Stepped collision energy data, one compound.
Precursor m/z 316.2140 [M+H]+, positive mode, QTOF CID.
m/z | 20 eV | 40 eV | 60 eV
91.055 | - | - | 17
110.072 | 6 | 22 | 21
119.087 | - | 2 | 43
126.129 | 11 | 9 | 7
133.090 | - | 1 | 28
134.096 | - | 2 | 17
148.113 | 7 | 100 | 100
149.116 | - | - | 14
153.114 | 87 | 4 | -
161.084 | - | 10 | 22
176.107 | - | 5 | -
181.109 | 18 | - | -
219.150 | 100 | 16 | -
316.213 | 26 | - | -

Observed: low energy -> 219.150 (C13H19N2O+) base peak; high energy -> 148.113 (C10H14N+) base peak.
Q: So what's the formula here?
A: C17H25N5O
Q: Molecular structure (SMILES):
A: Cc1cc(C)c(NC(=O)CN(C)Cc2nnc(C)n2C)c(C)c1
